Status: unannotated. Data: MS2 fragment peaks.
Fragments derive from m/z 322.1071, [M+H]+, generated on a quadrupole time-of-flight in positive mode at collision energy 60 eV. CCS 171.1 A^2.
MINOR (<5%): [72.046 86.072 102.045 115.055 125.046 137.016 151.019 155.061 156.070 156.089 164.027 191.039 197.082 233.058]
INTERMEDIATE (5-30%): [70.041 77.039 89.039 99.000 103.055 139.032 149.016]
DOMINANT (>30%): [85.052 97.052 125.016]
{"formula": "C14H16ClN5O2", "smiles": "CNC(=O)Cn1cnc(NC(=O)CCc2ccc(Cl)cc2)n1"}
